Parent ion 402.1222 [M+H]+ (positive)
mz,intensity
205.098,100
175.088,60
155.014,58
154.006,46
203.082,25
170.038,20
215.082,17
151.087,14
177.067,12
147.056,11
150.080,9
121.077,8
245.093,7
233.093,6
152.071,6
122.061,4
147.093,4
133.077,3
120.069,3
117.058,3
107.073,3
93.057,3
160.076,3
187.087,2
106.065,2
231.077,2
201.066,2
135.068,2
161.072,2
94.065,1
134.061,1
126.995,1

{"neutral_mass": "401.1142", "candidate_formulas": "C20H20ClN3O4 (+1.7 ppm), C17H22F2N3O2PS (+2.7 ppm), C14H27NO8S2 (-7.2 ppm); 160 CHNOPSFCl formulas within 10 ppm", "formula": "C20H20ClN3O4", "smiles": "COc1ccc(Cl)cc1N1CC(C(=O)Nc2cnc3c(c2)COCC3)CC1=O", "name": "1-(5-chloro-2-methoxyphenyl)-5-oxo-N-{5H,7H,8H-pyrano[4,3-b]pyridin-3-yl}pyrrolidine-3-carboxamide", "instrument": "Bruker timsTOF Pro 2", "collision_energy": "60 eV", "ccs": "197.8"}
